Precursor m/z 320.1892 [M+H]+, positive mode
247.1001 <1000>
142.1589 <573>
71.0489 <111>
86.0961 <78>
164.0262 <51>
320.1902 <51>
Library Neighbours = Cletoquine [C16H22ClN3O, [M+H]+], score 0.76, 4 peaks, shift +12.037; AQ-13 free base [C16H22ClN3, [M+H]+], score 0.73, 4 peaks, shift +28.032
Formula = C18H26ClN3
Fragments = 247.1001 C14H16ClN2+, 142.1589 C9H20N+, 86.0961 C5H12N+
Class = Organoheterocyclic compounds > Quinolines and derivatives > Aminoquinolines and derivatives
Groups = tertiary amine; benzene ring; pyridine; aryl chloride
Smiles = C(CCC(C)Nc1ccnc2cc(Cl)ccc12)N(CC)CC
Name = Chloroquine
Instrument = Orbitrap ID-X
Collision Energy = NCE 30
